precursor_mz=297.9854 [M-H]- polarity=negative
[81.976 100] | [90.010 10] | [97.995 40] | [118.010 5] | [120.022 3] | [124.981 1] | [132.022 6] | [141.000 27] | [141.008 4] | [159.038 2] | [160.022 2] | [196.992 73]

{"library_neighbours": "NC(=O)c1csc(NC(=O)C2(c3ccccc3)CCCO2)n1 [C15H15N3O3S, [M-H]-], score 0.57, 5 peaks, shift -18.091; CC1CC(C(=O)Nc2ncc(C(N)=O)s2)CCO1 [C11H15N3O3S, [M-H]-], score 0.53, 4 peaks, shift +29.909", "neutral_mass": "298.9932", "candidate_formulas": "C11H7ClFN3O2S (-1.6 ppm), C7H5F3N3O5P (+2.6 ppm), C16H7Cl2NO (+7.4 ppm), C9H3F6N3S (-8.4 ppm); 55 CHNOPSFCl formulas within 10 ppm", "formula": "C11H7ClFN3O2S", "fragments": "118.010 C7HFN-, 81.976 C3NS-", "smiles": "NC(=O)c1cnc(NC(=O)c2ccc(F)cc2Cl)s1", "instrument": "Bruker timsTOF Pro 2", "collision_energy": "60 eV", "ccs": "161.1"}
